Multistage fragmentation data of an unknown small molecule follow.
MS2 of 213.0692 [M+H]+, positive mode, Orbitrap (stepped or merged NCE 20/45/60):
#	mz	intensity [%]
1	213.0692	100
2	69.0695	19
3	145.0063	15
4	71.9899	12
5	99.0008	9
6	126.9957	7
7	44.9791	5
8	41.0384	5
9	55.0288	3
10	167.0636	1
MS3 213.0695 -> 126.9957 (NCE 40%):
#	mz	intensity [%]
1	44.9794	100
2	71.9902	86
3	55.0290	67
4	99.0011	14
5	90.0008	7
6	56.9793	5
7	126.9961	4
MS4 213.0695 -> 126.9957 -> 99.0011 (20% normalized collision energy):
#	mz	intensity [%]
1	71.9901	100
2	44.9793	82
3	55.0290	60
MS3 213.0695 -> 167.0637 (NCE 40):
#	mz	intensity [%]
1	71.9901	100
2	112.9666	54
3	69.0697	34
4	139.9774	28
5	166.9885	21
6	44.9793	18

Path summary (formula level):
C9H13N2O2S+ -(C5H10O)-> C4H3N2OS+ -(CO)-> C3H3N2S+
C9H13N2O2S+ -(CH2O2)-> C8H11N2S+
Q: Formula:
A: C9H12N2O2S
Q: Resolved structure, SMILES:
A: O=C(O)c1csc(NC2CCCC2)n1
